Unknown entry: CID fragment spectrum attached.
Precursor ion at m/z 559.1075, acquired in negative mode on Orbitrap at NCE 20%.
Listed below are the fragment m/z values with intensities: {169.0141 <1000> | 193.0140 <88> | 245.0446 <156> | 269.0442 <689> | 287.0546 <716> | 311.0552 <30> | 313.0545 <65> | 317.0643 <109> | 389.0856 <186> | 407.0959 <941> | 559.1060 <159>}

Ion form [M-H]-; neutral M computed as 559.1075 + 1.0073 = 560.1148.
Candidates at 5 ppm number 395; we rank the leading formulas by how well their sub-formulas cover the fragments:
C23H24N6O7S2 0.0 ppm, 100%
C25H27F3O7S2 -0.5 ppm, 100%
C19H21FN6O13 -0.5 ppm, 100%
C26H24O14 -3.3 ppm, 100%
Tie-break: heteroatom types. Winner C26H24O14 (-3.3 ppm, RDBE 15); runner-up C23H24N6O7S2 needs more element kinds.
Can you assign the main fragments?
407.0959 C19H19O10-, loss of a galloyl unit (C7H4O4)
389.0856 C19H17O9-, loss of C7H6O5
287.0546 C15H11O6-, loss of C11H12O8
269.0442 C15H9O5-, loss of C11H14O9
169.0141 C7H5O5-, loss of C19H18O9; gallate
Bond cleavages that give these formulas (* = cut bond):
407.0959 *OC1C(c2c(O)cc(O)c(C(=O)c3ccc(O)cc3)c2O)OC(CO)C(O)C1O
389.0856 *C1C(c2c(O)cc(O)c(C(=O)c3ccc(O)cc3)c2O)OC(CO)C(O)C1O
169.0141 *OC(=O)c1cc(O)c(O)c(O)c1
Structure: O=C(OC1C(c2c(O)cc(O)c(C(=O)c3ccc(O)cc3)c2O)OC(CO)C(O)C1O)c1cc(O)c(O)c(O)c1 (C26H24O14).
State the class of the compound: Organic oxygen compounds > Organooxygen compounds > Carbohydrates and carbohydrate conjugates
